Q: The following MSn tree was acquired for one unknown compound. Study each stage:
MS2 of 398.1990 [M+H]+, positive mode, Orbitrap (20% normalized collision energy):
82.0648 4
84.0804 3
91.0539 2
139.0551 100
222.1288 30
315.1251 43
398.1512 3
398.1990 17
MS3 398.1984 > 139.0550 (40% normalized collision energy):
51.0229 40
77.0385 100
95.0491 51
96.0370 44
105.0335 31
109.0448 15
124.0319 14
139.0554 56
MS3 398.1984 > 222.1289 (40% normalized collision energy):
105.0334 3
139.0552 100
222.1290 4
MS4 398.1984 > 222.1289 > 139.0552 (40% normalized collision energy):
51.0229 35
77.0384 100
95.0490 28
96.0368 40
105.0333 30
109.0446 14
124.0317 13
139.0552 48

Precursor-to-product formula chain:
C21H25FN5O2+ -(C13H17N5O)-> C8H8FO+
C21H25FN5O2+ -(C8H8N4O)-> C13H17FNO+ -(C5H9N)-> C8H8FO+
What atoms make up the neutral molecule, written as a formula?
C21H24FN5O2
Compound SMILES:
COc1ccc(CN2CCC(Oc3ncc(-c4cnn(C)c4)cn3)CC2)cc1F
